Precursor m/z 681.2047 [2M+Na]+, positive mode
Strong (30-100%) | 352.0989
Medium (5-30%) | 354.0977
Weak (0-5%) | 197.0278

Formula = C18H19NO3S
Rdbe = 10
Smiles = CCS(=O)(=O)c1ccccc1C(=O)Nc1ccc2c(c1)CCC2
Name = N-(2,3-dihydro-1H-inden-5-yl)-2-(ethanesulfonyl)benzamide
Instrument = Bruker timsTOF Pro 2
Collision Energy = 40 eV
Ccs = 250.9
